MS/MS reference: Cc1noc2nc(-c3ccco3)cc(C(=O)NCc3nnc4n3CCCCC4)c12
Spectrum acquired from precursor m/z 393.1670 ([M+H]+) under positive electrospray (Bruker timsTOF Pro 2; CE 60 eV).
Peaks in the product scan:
78.034 (35.9%)
96.056 (63.0%)
96.082 (43.8%)
106.030 (86.9%)
108.056 (9.8%)
122.072 (10.1%)
128.038 (8.9%)
130.029 (47.3%)
134.072 (8.9%)
138.103 (15.4%)
150.103 (87.9%)
156.032 (10.3%)
171.056 (11.7%)
184.027 (39.2%)
199.051 (100.0%)
227.046 (9.3%)
CCS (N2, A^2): 201.5
